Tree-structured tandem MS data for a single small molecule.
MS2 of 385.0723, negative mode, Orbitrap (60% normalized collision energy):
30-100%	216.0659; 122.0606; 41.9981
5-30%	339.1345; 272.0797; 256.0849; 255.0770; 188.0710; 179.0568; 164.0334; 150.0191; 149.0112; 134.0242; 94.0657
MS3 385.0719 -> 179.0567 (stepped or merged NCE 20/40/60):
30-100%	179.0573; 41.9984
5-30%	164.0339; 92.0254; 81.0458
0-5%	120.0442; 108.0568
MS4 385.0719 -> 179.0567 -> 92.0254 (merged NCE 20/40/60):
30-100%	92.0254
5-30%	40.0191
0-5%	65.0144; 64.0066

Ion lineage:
C16H13N6O4S- -(C9H6N2O2S)-> C7H7N4O2- -(C3H5NO2)-> C4H2N3-
1. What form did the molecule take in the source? [M-H]-
2. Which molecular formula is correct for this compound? C16H14N6O4S
3. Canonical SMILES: Cn1ccnc1C1(CNC(=O)c2cc3cc[nH]c(=O)c3s2)NC(=O)NC1=O
